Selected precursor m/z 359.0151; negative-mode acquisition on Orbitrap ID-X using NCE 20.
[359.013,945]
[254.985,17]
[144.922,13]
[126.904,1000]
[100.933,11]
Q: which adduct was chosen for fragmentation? [M-H]-. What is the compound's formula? C14H17IO3. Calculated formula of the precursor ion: C14H16IO3-. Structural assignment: COC(=O)C(C)C(c1ccc(I)c(O)c1)C1CC1.
